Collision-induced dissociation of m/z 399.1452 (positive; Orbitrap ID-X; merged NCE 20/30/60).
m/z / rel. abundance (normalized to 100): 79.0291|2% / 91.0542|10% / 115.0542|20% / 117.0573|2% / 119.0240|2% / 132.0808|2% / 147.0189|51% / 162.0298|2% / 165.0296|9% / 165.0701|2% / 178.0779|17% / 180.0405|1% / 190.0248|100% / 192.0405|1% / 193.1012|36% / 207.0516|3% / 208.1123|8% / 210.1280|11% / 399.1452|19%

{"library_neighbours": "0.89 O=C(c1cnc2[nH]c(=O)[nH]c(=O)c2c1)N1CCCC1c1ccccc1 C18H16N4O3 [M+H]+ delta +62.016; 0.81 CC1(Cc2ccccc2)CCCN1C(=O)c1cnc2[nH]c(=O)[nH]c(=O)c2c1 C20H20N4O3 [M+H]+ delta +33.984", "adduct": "[M+H]+", "formula": "C23H18N4O3", "diagnostic_ions": "91.0542 = benzyl/tropylium", "smiles": "c1cccc(C2CN(C(=O)c3cnc4[nH]c(=O)[nH]c(=O)c4c3)Cc3ccccc32)c1"}
